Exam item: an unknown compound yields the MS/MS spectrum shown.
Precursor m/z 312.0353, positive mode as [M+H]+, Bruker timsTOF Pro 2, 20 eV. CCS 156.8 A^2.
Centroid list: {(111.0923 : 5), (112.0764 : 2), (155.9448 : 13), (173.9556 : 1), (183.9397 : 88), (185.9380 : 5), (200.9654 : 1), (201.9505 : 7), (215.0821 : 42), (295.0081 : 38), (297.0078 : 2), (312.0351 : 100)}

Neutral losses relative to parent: H3N (ammonia) to 295.0081
Molecular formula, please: C12H14BrN3O2
Best-matching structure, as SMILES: CC1CN(C(=O)c2ncccc2Br)CC1C(N)=O
